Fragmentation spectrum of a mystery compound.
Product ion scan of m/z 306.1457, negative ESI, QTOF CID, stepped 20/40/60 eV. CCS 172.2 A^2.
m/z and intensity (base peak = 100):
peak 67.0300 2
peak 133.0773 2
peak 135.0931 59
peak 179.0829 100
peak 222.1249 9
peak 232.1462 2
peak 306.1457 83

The [M-H]- assignment implies a neutral mass of 306.1457 + 1.0073 = 307.1530 Da.
Accurate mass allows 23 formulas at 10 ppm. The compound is C15H21N3O4 (-0.7 ppm, 7 rings plus double bonds).
MS2 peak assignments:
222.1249 C11H16N3O2-, loss of C4H4O2
179.0829 C9H11N2O2-, loss of C6H9NO2
135.0931 C8H11N2-, loss of C7H9NO4
Here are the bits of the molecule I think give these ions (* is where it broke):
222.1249 *OCCN(*)C(=O)c1ccn(C2CCCC2)n1
135.0931 *c1ccn(C2CCCC2)n1
Annotation: O=C(O)CC1CN(C(=O)c2ccn(C3CCCC3)n2)CCO1, C15H21N3O4
Any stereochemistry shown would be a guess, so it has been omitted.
